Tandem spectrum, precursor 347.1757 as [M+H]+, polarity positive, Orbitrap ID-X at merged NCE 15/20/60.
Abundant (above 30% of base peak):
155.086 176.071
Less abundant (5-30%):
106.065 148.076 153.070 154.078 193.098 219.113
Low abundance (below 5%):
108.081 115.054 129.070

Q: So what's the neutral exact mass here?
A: 346.1681
Q: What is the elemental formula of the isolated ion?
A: C22H23N2O2+
Q: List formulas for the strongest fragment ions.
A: 193.098 C10H13N2O2+, 176.071 C10H10NO2+, 155.086 C12H11+
Q: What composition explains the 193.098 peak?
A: C10H13N2O2+
Q: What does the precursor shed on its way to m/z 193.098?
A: C12H10
Q: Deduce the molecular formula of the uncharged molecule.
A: C22H22N2O2
Q: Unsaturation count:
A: 13
Q: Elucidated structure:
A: CC(=O)Nc1ccc(C)c(C(=O)NC(C)c2cccc3ccccc23)c1
Q: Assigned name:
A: PLpro inhibitor
